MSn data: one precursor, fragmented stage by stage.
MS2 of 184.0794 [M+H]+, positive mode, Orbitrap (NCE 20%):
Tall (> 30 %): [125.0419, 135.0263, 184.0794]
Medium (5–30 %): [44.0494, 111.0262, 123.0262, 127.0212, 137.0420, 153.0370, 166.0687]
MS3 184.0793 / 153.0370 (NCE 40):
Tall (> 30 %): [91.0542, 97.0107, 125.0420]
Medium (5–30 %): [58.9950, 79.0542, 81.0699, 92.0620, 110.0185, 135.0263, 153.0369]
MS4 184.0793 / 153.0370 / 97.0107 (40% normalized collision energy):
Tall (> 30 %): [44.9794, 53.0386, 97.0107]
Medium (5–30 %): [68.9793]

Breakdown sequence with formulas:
C9H14NOS+, minus CH5N gives C8H9OS+, minus C3H4O gives C5H5S+
Q: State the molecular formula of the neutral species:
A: C9H13NOS
Q: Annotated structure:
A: CNCC1OCCc2ccsc21
Q: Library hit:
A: Ulotaront
